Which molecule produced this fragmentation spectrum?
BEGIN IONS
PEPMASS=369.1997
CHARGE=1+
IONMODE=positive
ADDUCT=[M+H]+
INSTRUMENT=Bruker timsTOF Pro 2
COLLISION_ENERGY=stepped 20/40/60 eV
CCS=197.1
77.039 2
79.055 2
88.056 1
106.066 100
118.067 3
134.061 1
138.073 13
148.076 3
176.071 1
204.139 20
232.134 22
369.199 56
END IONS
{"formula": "C19H26F2N2O3", "groups": "amide; benzene ring", "smiles": "C(=O)(Cc1ccc(NC(=O)CC(C)(C)C)cc1)N1CCOCC(F)(F)C1", "name": "N-{4-[2-(6,6-difluoro-1,4-oxazepan-4-yl)-2-oxoethyl]phenyl}-3,3-dimethylbutanamide"}
